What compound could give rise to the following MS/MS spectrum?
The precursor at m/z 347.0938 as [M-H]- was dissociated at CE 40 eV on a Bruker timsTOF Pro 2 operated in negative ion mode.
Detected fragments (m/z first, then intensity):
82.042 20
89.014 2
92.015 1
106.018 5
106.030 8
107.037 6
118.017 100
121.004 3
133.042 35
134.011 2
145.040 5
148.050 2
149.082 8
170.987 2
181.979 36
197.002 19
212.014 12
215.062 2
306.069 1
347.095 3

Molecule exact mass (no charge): 348.1005. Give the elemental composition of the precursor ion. C14H15N6O3S-. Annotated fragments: 212.014 C7H6N3O3S-, 197.002 C7H5N2O3S-, 149.082 C7H9N4-, 133.042 C7H5N2O-, 107.037 C4H3N4-, 82.042 C3H4N3-. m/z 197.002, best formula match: C7H5N2O3S-. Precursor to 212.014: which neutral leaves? C7H9N3. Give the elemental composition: C14H16N6O3S. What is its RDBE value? 10. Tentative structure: Cc1nc2n(n1)CCCC2NS(=O)(=O)c1cnc2onc(C)c2c1.
